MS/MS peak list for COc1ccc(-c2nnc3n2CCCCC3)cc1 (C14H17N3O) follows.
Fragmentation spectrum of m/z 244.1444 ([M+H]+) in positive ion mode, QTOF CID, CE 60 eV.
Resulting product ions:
77.0395,10% 91.0421,22% 92.0503,18% 106.0530,9% 118.0660,9%
119.0376,25% 133.0406,12% 134.0607,100% 146.0724,28% 159.0803,33%
172.0878,12% 174.0674,25% 187.0755,13% 189.0910,21% 200.1192,9%
202.0986,16%
